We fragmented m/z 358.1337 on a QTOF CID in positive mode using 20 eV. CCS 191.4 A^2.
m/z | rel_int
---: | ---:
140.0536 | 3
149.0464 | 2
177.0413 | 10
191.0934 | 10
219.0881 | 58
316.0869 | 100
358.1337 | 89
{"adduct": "[M+H]+", "neutral_mass": "357.1259", "formula": "C17H19N5O2S", "fragments": "316.0869 C14H14N5O2S+; 219.0881 C10H11N4O2+; 191.0934 C9H11N4O+; 177.0413 C7H5N4O2+", "rdbe": "11", "smiles": "CC(C)n1ncc2c(=O)n(CC(=O)N3CCc4sccc4C3)cnc21"}
